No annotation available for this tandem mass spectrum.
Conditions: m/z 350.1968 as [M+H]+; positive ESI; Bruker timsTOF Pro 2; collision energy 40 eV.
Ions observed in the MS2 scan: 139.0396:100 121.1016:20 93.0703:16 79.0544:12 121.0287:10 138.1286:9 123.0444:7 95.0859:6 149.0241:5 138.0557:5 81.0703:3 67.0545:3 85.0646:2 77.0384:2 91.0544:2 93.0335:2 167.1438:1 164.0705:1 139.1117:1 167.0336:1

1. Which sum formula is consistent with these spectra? C19H27NO5
2. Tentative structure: CCOC1CC(NC(=O)c2c(C)coc2CC(=O)O)C12CCCCC2
3. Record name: 2-[3-({3-ethoxyspiro[3.5]nonan-1-yl}carbamoyl)-4-methylfuran-2-yl]acetic acid
